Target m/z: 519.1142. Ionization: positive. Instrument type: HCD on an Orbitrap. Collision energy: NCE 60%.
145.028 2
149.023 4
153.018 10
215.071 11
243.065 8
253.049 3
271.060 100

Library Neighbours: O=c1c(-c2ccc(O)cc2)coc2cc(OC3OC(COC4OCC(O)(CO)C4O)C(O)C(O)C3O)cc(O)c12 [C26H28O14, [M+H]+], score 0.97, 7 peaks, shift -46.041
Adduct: [M+H]+
Candidate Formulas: C23H26ClF2O7P (-0.7 ppm), C24H22O13 (+1.7 ppm), C16H26F4O12S (-2.3 ppm), C19H27F4N2O4PS2 (-3.2 ppm), C14H27F4N4O6PS2 (+4.5 ppm); 316 CHNOPSFCl formulas within 5 ppm
Formula: C24H22O13
Fragments: 271.060 C15H11O5+, 253.049 C15H9O4+, 243.065 C14H11O4+, 153.018 C7H5O4+, 149.023 C8H5O3+
Np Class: Shikimates and Phenylpropanoids > Isoflavonoids > Isoflavones
Groups: carboxylic acid; ester; phenol; alcohol; glycoside; benzene ring
Smiles: O=C(O)CC(=O)OCC1OC(Oc2cc(O)c3c(=O)c(-c4ccc(O)cc4)coc3c2)C(O)C(O)C1O
Name: Malonylgenistin
Main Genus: Glycine
